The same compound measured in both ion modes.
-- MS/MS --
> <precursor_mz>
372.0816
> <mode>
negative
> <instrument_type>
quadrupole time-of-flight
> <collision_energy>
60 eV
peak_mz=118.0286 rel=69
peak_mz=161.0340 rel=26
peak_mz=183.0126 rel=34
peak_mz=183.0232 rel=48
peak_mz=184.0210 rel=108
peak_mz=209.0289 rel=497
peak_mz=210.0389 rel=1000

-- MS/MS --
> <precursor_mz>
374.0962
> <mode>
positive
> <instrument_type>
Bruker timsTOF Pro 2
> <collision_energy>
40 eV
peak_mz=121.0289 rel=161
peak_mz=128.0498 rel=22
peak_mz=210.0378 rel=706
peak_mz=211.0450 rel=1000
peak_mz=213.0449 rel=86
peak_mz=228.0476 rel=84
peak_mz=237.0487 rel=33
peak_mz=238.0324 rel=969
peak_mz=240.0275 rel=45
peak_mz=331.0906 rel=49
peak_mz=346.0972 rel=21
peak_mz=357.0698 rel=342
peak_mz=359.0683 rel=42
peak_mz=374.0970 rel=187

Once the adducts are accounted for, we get 373.0889 from 372.0816 as [M-H]-; 373.0889 from 374.0962 as [M+H]+.
State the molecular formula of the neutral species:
C21H15N3O2S
Which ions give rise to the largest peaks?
from the [M+H]+ precursor, 357.0698 C21H13N2O2S+, 331.0906 C20H15N2OS+, 238.0324 C14H8NOS+, 211.0450 C13H9NS+, 210.0378 C13H8NS+
Best-matching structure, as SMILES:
NC(=O)c1ccc(NC(=O)c2cc(-c3cccs3)nc3ccccc23)cc1
